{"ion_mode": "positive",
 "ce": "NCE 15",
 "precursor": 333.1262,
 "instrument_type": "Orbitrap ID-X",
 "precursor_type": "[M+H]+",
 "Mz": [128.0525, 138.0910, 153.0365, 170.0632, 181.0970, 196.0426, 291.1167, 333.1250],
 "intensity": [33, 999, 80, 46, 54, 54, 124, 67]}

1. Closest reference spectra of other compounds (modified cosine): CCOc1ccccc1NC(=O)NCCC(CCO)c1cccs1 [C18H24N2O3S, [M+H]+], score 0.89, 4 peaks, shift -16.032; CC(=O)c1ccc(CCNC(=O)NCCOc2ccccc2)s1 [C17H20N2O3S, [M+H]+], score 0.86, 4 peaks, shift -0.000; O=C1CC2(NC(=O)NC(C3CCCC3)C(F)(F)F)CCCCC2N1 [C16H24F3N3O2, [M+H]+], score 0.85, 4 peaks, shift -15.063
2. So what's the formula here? C17H20N2O3S
3. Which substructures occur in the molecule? ketone; urea; benzene ring; thiophene
4. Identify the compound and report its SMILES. CCOc1ccc(NC(=O)NCCc2ccc(C(C)=O)s2)cc1
5. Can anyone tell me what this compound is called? 1-(2-(5-acetylthiophen-2-yl)ethyl)-3-(4-ethoxyphenyl)urea
